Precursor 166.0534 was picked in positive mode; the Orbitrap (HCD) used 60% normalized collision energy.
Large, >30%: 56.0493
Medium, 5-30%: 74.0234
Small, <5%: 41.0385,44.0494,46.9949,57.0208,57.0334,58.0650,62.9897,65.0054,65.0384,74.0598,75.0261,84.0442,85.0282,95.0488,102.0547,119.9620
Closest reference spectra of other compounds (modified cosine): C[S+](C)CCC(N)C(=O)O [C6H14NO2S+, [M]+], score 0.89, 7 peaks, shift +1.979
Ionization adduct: [M+H]+
Calc. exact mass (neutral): 165.0460
State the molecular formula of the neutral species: C5H11NO3S
Major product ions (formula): 75.0261 C3H7S+; 74.0234 C2H4NO2+; 65.0054 CH5OS+; 56.0493 C3H6N+; 46.9949 CH3S+
IHD? 1
So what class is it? Organic acids and derivatives > Carboxylic acids and derivatives > Amino acids, peptides, and analogues
Natural-product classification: Amino acids and Peptides / Small peptides
What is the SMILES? C[S+]([O-])CCC(N)C(=O)O
